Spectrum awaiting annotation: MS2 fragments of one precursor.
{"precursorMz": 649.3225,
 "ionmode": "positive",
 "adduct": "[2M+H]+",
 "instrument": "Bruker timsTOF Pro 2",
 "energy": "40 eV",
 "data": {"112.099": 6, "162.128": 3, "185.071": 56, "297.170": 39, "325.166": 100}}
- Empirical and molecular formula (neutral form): C18H20N4O2
- Structure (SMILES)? Cc1ccccc1-n1cc(C(=O)N2CCN(C3CC3)C(=O)C2)cn1
- Name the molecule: 1-cyclopropyl-4-[1-(2-methylphenyl)-1H-pyrazole-4-carbonyl]piperazin-2-one
